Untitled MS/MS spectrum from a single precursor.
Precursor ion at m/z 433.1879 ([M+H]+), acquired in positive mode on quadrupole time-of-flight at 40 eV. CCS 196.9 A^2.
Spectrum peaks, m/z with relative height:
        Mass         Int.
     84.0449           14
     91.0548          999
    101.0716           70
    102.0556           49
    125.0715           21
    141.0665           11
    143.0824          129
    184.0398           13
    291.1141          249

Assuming [M+H]+, what neutral mass results? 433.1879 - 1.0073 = 432.1806 Da.
Exam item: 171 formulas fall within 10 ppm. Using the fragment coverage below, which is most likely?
C17H24N10O2S +0.4 ppm, 100%
C24H24N4O4 +2.0 ppm, 100%
C16H25F5N4O4 +2.4 ppm, 100%
Coverage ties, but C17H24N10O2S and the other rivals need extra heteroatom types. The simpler C24H24N4O4 is right (+2.0 ppm; RDBE 15).
Main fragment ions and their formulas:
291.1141 C18H15N2O2+, loss of C6H10N2O2
143.0824 C6H11N2O2+, loss of C18H14N2O2
101.0716 C4H9N2O+, loss of C20H16N2O3
91.0548 C7H7+, loss of C17H18N4O4; benzyl/tropylium
Each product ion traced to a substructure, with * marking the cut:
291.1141 *C12CCC(=O)N1c1ccccc1C(=O)N2Cc1ccccc1
143.0824 *C(=O)NC1CN(C(C)=O)C1
91.0548 *Cc1ccccc1
Final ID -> CC(=O)N1CC(NC(=O)C23CCC(=O)N2c2ccccc2C(=O)N3Cc2ccccc2)C1 | C24H24N4O4
